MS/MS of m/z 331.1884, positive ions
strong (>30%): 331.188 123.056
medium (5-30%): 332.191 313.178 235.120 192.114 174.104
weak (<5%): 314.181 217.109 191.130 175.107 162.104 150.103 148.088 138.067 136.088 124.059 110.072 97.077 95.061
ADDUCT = [M+H]+
NEUTRAL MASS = 330.1804
FORMULA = C16H22N6O2
FRAGMENTS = 313.178 C16H21N6O+, 235.120 C11H15N4O2+, 192.114 C10H14N3O+, 174.104 C10H12N3+, 123.056 C6H7N2O+
NEUTRAL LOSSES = H2O (water) to 313.178
SMILES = Cc1cnn(C)c1C(=O)NCC1CCC(c2nc(C3CC3)n[nH]2)O1
INSTRUMENT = Bruker timsTOF Pro 2
COLLISION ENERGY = stepped 20/40/60 eV
CCS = 178.7
